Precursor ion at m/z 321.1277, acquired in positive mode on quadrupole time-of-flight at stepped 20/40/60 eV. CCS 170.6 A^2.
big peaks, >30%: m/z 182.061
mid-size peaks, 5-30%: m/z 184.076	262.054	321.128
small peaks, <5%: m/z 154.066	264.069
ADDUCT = [M+H]+
FORMULA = C16H20N2O3S
SMILES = CS(=O)(=O)c1cccc(Oc2ncccc2CNC(C)C)c1
